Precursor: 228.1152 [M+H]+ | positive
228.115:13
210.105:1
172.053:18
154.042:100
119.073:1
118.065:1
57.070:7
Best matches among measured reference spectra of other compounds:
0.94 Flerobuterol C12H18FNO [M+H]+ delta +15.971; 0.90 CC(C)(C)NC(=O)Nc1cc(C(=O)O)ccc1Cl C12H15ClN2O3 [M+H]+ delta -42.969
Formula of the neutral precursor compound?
C12H18ClNO
Q: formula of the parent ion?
C12H19ClNO+
NEUTRAL_LOSSES:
C4H8 (butene) to 172.053
List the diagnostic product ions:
57.070 = butyl cation
What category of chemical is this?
Halobenzenes
Annotation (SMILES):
C(NC(C)(C)C)C(O)c1ccccc1Cl
Which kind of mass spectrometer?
Orbitrap ID-X
CE:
NCE 20
